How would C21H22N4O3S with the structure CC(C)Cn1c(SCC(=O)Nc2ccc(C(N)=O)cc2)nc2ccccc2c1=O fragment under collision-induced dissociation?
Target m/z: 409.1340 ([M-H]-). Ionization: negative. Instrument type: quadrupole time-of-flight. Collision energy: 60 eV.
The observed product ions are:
Intense [above 30% of base peak]: 160.052; 177.013 [C8H5N2OS-]; 217.099; 233.076 [C12H13N2OS-]; 279.089
Moderate [5-30%]: 109.011; 117.046 [C7H5N2-]; 118.030 [C7H4NO-]; 134.007 [C7H4NS-]; 145.041 [C8H5N2O-]; 152.018; 161.035 [C8H5N2O2-]; 291.089
Faint [below 5%]: 116.038 [C7H4N2-]; 142.040; 183.056 [C11H7N2O-]; 190.021 [C9H6N2OS-]; 199.088 [C12H11N2O-]; 236.083
